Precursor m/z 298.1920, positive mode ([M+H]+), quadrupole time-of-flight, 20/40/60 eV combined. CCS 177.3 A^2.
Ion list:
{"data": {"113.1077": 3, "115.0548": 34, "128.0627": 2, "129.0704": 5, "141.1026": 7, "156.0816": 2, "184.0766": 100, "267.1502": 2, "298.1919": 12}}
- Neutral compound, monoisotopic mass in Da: 297.1841
- Formula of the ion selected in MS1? C18H24N3O+
- Key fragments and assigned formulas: 184.0766 C12H10NO+; 141.1026 C7H13N2O+
- Write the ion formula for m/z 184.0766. C12H10NO+
- Neutral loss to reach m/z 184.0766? C6H14N2
- State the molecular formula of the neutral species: C18H23N3O
- Count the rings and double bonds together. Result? 9
- Give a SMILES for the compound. CNC1CCCN(C(=O)c2ccc(-c3ccccc3)n2C)C1
- What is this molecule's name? N-methyl-1-(1-methyl-5-phenyl-1H-pyrrole-2-carbonyl)piperidin-3-amine
